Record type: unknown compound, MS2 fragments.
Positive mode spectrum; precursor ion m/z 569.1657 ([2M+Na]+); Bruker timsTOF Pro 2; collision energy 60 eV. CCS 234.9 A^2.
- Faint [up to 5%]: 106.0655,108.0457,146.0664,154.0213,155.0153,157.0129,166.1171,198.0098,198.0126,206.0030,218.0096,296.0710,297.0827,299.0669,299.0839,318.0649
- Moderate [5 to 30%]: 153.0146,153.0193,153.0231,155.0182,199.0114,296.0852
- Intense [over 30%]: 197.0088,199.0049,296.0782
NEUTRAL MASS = 273.0880
PRECURSOR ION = C22H32Cl2N6NaO6+
FORMULA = C11H16ClN3O3
SMILES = Cc1c(Cl)c(C(=O)NC(C(=O)O)C(C)C)nn1C
